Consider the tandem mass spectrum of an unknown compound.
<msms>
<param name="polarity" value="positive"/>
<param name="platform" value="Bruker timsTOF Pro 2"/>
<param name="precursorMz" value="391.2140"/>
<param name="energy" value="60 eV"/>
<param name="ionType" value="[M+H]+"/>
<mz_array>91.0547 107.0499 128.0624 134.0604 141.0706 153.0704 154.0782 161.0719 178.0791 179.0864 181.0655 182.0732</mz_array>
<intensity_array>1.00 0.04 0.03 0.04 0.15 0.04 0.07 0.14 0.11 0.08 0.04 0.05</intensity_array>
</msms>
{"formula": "C23H26N4O2", "smiles": "NC(=O)c1cnn2c1CC(CNCc1cccc(OCc3ccccc3)c1)CC2", "name": "5-[({[3-(benzyloxy)phenyl]methyl}amino)methyl]-4H,5H,6H,7H-pyrazolo[1,5-a]pyridine-3-carboxamide"}
